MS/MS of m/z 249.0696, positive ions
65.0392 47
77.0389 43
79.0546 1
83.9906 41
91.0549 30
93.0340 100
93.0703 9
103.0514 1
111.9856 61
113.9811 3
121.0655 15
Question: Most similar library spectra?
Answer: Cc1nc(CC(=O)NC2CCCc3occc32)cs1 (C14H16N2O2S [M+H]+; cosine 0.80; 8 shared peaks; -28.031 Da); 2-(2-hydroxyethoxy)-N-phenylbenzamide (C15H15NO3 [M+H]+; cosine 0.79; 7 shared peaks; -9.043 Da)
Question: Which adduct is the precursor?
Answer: [M+H-CH3OH]+
Question: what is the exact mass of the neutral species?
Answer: 280.0882
Question: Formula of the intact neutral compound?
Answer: C13H16N2O3S
Question: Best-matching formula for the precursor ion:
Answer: C12H13N2O2S+
Question: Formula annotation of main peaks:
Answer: 121.0655 C8H9O+; 111.9856 C4H2NOS+; 93.0703 C7H9+; 93.0340 C6H5O+; 91.0549 C7H7+; 83.9906 C3H2NS+; 77.0389 C6H5+; 65.0392 C5H5+
Question: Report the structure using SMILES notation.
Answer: COC(=O)C1C2CCC(C2)C1NC(=O)c1cscn1
Question: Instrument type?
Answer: Bruker timsTOF Pro 2
Question: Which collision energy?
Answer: 60 eV
Question: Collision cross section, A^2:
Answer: 149.9
